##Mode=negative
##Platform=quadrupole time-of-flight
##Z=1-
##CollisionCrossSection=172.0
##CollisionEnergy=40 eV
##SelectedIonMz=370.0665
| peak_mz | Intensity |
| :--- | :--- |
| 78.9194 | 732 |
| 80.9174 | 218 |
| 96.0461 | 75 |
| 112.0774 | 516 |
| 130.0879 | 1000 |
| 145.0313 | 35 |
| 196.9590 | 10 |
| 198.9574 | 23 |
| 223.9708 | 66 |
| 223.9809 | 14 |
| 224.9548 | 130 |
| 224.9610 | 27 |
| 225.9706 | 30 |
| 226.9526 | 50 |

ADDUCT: [M-H]-
FORMULA: C16H22BrNO4
SMILES: COc1ccc(Br)cc1CCC(=O)NC(C)(C)CCC(=O)O
